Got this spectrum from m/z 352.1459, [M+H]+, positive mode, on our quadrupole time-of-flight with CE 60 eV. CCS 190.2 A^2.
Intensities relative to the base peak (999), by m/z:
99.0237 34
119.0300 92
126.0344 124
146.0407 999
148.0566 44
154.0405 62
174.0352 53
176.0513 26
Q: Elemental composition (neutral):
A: C20H18FN3O2
Q: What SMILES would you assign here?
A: c1cccc(N2CCN(C(=O)c3cnc4ccc(F)cc4c3)CC2)c1O
